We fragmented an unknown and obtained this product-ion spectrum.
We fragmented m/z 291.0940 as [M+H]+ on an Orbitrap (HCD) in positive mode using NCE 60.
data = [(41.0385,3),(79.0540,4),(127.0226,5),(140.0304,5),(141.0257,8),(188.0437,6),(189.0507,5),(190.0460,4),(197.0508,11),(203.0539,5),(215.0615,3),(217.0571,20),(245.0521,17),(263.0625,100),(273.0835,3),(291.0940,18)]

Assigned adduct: [M+H]+. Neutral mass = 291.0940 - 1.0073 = 290.0867 Da.
24 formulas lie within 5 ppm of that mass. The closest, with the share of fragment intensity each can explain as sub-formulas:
C9H20ClFN2O3S 0.0 ppm, 96%
C15H12F2N2O2 +0.1 ppm, 97%
C6H14F3N6O2P -0.2 ppm, 96%
C8H20FN2O4PS +0.6 ppm, 95%
C9H14N4O7 +1.6 ppm, 91%
Fragment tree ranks C15H12F2N2O2 first (+0.1 ppm, RDBE 10).
Fragment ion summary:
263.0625 C13H9F2N2O2+, loss of ethylene (C2H4)
245.0521 C13H7F2N2O+, loss of C2H6O
217.0571 C12H7F2N2+, loss of C3H6O2
203.0539 C12H7F2N+, loss of C3H6NO2
197.0508 C12H6FN2+, loss of C3H7FO2
The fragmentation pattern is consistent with O=C(O)c1nn(-c2ccc(F)cc2F)c2c1C1CCC2C1, formula C15H12F2N2O2.
FYI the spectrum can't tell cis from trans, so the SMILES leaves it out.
